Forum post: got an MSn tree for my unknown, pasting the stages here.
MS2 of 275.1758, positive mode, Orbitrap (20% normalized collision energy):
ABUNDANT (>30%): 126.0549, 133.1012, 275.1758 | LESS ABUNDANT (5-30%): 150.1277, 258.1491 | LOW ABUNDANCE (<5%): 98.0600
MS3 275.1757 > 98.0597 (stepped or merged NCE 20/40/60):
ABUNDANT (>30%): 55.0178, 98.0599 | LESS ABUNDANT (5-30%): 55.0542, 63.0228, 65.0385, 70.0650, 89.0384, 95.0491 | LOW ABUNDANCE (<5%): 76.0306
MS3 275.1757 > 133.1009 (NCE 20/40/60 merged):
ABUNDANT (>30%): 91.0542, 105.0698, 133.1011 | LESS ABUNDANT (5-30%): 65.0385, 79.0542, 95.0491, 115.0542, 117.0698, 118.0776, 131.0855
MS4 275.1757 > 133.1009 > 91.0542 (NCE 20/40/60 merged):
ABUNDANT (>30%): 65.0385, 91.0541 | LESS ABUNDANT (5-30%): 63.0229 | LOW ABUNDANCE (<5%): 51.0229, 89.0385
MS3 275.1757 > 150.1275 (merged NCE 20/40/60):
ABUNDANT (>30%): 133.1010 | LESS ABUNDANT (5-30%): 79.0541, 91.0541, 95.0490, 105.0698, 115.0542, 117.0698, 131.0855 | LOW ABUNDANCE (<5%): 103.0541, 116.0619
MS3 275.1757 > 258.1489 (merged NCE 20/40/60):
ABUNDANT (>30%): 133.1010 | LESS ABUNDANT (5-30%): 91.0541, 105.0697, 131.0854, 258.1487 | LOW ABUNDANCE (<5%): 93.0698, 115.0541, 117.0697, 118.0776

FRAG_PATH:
C16H23N2O2+ -(C11H15NO)-> C5H8NO+
C16H23N2O2+ -(C6H10N2O2)-> C10H13+ -(C3H6)-> C7H7+
C16H23N2O2+ -(C6H7NO2)-> C10H16N+
C16H23N2O2+ -(H3N)-> C16H20NO2+
{"adduct": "[M+H]+", "formula": "C16H22N2O2", "smiles": "Cc1cccc(C)c1CCNC(=O)C1CCNC(=O)C1"}
